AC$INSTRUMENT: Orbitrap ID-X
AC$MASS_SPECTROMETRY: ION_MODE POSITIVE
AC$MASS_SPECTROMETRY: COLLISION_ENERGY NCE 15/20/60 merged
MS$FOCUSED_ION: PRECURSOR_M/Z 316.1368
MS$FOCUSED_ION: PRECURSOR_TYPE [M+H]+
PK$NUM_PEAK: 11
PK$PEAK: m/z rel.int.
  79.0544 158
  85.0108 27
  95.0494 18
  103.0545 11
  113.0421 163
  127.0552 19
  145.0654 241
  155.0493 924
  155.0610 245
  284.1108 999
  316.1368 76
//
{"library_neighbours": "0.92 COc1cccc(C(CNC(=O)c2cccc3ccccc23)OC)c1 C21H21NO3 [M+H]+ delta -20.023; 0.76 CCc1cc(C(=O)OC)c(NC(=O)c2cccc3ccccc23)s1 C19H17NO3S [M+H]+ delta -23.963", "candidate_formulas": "C10H23ClFN5OS (-0.2 ppm), C12H20F3NO5 (+0.5 ppm), C18H21NO2S (+0.7 ppm), C10H17N7O5 (+1.3 ppm), C13H24F3NS2 (-2.2 ppm); 18 CHNOPSFCl formulas within 5 ppm", "formula": "C18H21NO2S", "precursor_ion": "C18H22NO2S+", "fragments": "284.1108 C17H18NOS+, 155.0493 C11H7O+, 113.0421 C6H9S+", "neutral_losses": "CH4O (methanol) to 284.1108", "smiles": "COC1(CNC(=O)c2cccc3ccccc23)CCSCC1"}
